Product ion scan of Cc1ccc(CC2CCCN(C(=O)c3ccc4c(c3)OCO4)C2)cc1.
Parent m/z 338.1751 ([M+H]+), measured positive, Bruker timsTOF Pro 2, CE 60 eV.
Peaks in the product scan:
>30%: 105.071,121.029,149.024
5-30%: 65.039,77.039,79.054,91.055,103.055,131.086
<5%: 115.055,116.062,119.086,129.071
